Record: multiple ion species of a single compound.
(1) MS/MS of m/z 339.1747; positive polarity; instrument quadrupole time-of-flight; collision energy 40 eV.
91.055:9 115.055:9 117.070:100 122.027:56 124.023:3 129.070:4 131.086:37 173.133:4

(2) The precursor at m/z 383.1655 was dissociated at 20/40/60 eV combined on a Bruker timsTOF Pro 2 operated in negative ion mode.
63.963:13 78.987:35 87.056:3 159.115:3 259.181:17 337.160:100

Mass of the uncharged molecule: 338.1674 from 339.1747 as [M+H]+; 338.1673 from 383.1655 as [M+HCOO]-.
Molecular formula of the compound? C17H26N2O3S
Which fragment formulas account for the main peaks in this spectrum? from the [M+H]+ precursor, 131.086 C10H11+; 122.027 C3H8NO2S+; 117.070 C9H9+; 115.055 C9H7+; 91.055 C7H7+
Write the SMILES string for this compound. CC(C)C1CC(CNC(=O)CN(C)S(C)(=O)=O)c2ccccc21
